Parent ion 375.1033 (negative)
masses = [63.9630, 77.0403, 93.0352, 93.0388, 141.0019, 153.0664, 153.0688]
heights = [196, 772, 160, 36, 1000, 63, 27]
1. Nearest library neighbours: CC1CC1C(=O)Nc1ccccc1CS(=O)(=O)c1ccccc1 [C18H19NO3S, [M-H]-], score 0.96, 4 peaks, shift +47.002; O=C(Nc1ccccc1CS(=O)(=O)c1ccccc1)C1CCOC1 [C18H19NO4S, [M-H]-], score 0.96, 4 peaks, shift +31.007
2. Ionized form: [M-H]-
3. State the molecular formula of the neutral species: C18H20N2O5S
4. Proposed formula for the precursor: C18H19N2O5S-
5. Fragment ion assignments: 141.0019 C6H5O2S-, 77.0403 C6H5-, 63.9630 O2S-
6. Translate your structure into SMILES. NC(=O)C1CCCC1NC(=O)c1ccc(CS(=O)(=O)c2ccccc2)o1
7. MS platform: Bruker timsTOF Pro 2
8. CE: 60 eV
9. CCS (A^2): 189.5
